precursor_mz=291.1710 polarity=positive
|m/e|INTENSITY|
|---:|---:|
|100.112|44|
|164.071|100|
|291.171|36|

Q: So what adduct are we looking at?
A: [M+H]+
Q: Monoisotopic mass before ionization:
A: 290.1630
Q: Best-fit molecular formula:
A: C16H22N2O3
Q: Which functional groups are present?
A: ester; amide; methoxy; aniline nitrogen; benzene ring
Q: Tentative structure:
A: COC(=O)c1ccc(NCC(=O)N2CCCCCC2)cc1
Q: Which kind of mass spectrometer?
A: Bruker timsTOF Pro 2
Q: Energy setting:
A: 20 eV
Q: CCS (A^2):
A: 175.6
